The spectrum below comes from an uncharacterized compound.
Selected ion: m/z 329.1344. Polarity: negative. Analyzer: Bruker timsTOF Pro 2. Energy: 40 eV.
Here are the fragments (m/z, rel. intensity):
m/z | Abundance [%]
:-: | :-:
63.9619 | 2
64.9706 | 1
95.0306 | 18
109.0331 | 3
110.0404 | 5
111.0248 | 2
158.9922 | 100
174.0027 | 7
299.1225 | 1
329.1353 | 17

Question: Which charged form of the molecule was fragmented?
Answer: [M-H]-
Question: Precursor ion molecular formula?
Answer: C15H22FN2O3S-
Question: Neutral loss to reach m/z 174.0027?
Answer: C9H17NO
Question: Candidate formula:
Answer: C15H23FN2O3S
Question: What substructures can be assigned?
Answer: tertiary amine, sulfonamide, benzene ring, morpholine, aryl fluoride
Question: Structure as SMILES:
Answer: CC(C)C(CNS(=O)(=O)c1cccc(F)c1)N1CCOCC1
Question: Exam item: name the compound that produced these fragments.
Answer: 3-fluoro-N-[3-methyl-2-(morpholin-4-yl)butyl]benzene-1-sulfonamide
